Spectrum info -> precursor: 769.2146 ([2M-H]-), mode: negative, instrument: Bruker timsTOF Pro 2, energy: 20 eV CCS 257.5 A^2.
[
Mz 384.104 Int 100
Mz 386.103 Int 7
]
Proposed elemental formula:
C16H20FN3O5S
